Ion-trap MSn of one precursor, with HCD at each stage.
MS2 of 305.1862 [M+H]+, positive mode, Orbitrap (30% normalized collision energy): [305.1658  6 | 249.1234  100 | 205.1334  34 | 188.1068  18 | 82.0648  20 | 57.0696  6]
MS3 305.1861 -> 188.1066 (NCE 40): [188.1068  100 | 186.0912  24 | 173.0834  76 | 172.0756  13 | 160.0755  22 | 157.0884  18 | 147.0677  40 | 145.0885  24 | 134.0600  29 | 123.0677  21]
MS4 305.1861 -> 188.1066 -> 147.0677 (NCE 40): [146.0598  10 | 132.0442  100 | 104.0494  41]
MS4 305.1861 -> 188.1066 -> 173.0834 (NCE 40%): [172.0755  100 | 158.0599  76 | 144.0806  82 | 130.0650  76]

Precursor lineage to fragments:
C17H25N2O3+ -(C5H11NO2)-> C12H14NO+ -(C3H5)-> C9H9NO+
C17H25N2O3+ -(C5H11NO2)-> C12H14NO+ -(CH3)-> C11H11NO+
1. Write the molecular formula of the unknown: C17H24N2O3
2. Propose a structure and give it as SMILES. COc1cccc(N2CC3CC2CN3C(=O)OC(C)(C)C)c1
